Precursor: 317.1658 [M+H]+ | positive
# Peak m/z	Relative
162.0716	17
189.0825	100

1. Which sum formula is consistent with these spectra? C18H21FN2O2
2. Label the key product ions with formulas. 189.0825 C11H10FN2+
3. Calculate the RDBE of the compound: 9
4. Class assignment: Isoindoles and derivatives / Isoindoles
5. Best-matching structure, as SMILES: OC1CCC(C(O)CC2c3c(F)cccc3-c3cncn32)CC1
6. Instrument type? Orbitrap ID-X
7. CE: NCE 45%
